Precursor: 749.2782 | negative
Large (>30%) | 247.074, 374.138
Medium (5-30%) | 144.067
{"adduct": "[2M-H]-", "formula": "C18H21N3O6", "rdbe": "10", "smiles": "C(Cc1nc(-c2ccc(OC)cc2)no1)C(=O)N1CCOC(CC(=O)O)C1", "instrument": "Bruker timsTOF Pro 2", "collision_energy": "20/40/60 eV combined", "ccs": "249.3"}
